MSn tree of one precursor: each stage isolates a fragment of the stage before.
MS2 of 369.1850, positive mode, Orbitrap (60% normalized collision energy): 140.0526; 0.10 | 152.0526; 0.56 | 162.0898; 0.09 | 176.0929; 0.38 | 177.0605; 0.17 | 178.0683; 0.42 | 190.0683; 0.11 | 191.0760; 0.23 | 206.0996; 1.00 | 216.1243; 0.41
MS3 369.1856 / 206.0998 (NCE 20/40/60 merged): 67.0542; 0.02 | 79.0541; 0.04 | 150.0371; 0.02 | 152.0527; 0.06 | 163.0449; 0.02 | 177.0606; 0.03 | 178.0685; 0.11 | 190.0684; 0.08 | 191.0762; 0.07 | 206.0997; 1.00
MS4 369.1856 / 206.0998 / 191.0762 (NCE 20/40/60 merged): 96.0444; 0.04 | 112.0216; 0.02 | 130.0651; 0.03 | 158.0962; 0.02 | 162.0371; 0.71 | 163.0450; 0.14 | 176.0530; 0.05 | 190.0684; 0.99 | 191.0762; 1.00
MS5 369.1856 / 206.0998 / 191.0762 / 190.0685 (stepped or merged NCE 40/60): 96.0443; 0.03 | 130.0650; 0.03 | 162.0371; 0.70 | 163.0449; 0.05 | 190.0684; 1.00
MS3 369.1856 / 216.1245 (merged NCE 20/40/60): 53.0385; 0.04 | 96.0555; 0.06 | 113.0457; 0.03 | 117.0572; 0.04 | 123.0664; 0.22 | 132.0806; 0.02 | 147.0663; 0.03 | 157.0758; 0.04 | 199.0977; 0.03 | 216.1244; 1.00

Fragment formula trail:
C19H25N6S+, minus C7H9N5 gives C12H16NS+, minus CH3 gives C11H13NS+, minus H gives C11H12NS+
C19H25N6S+, minus C8H11NS gives C11H14N5+
{"adduct": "[M+H]+", "formula": "C19H24N6S", "smiles": "CCc1cc(N2CCCC(c3nc4c(s3)CCCC4)C2)n2ncnc2n1"}
